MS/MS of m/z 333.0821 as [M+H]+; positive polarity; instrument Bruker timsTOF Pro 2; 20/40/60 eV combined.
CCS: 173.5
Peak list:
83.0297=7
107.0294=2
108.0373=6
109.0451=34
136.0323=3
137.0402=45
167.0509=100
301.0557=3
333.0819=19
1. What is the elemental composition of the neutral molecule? C15H13FN4O2S
2. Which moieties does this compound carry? ester, methoxy, thioether, benzene ring, pyrazole, pyrimidine, aryl fluoride
3. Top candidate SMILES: COC(=O)c1ccc(F)c(CSc2ncnc3c2cnn3C)c1
